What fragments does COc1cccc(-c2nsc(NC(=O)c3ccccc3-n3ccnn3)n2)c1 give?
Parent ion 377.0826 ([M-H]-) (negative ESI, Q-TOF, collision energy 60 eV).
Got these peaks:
65.015 : 160
102.035 : 48
116.037 : 29
116.050 : 62
117.044 : 28
118.029 : 135
141.045 : 38
155.049 : 36
183.044 : 117
184.052 : 1000
189.013 : 172
